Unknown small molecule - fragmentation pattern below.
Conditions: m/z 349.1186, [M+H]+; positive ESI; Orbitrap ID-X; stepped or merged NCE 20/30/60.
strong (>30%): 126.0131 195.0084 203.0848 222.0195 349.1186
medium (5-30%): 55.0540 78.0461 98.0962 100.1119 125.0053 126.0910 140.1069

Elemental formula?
C15H19F3N2O2S
Tentative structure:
O=C(CN=S(=O)(c1ccccc1)C(F)(F)F)N1CCCCCC1
